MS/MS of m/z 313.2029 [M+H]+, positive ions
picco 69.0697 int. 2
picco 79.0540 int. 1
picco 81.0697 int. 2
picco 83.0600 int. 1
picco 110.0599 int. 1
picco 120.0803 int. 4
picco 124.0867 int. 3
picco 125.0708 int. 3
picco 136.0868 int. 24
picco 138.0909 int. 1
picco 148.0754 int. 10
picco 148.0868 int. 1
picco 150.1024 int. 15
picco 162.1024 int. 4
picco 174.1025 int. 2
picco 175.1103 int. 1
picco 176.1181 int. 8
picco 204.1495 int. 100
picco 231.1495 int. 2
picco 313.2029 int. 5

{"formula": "C18H24N4O", "fragments": "204.1495 C12H18N3+; 176.1181 C10H14N3+; 150.1024 C8H12N3+; 148.0754 C9H10NO+; 136.0868 C7H10N3+", "name": "4,6-dimethyl-2-(4-{[(3-methylpyridin-2-yl)oxy]methyl}piperidin-1-yl)pyrimidine", "smiles": "Cc1cc(C)nc(N2CCC(COc3ncccc3C)CC2)n1", "instrument": "Orbitrap ID-X", "collision_energy": "NCE 15/20/30/60 merged"}
